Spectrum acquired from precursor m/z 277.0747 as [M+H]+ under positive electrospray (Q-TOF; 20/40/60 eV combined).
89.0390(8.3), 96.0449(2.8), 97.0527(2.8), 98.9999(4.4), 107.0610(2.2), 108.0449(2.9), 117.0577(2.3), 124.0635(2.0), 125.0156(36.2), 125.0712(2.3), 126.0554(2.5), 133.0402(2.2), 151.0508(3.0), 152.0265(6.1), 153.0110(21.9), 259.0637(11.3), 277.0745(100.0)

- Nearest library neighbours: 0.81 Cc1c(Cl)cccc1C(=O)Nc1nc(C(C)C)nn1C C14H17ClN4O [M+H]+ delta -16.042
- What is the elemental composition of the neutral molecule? C14H13ClN2O2
- Key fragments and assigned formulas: 259.0637 C14H12ClN2O+; 153.0110 C8H6ClO+; 152.0265 C8H7ClN+; 125.0156 C7H6Cl+; 89.0390 C7H5+
- 2D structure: Cc1c(Cl)cccc1C(=O)Nc1c[nH]c(=O)c(C)c1
